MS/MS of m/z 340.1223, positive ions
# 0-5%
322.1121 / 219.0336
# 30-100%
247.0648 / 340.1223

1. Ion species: [M+H]+
2. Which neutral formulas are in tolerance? C17H17N5OS (-1.1 ppm), C11H16F3N5O4 (-1.2 ppm), C14H18FN5O2S (-4.4 ppm); 31 CHNOPSFCl formulas within 5 ppm
3. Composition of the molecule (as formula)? C17H17N5OS
4. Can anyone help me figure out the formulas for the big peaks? 247.0648 C11H11N4OS+
5. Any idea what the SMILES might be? CCn1c(SCC(=O)Nc2ccccc2)nnc1-c1cccnc1
6. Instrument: Orbitrap ID-X
7. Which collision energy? 20% (normalized)
